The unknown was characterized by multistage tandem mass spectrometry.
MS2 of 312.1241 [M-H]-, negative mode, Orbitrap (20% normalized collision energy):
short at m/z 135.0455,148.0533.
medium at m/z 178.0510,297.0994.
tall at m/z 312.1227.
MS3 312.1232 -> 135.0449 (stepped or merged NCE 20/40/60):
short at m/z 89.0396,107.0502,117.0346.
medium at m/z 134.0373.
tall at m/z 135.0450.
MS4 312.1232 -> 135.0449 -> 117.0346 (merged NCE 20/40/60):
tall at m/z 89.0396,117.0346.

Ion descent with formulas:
C18H18NO4- -(C10H11NO2)-> C8H7O2- -(H2O)-> C8H5O-
Question: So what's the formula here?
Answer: C18H19NO4
Question: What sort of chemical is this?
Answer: Methoxyphenols
Question: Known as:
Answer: N-trans-Feruloyltyramine
Question: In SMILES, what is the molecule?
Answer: Oc1ccc(C=CC(=O)NCCc2ccc(O)cc2)cc1OC
Question: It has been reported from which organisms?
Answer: Piper nigrum, Tinospora crispa, Capsicum annuum, Tribulus terrestris and others
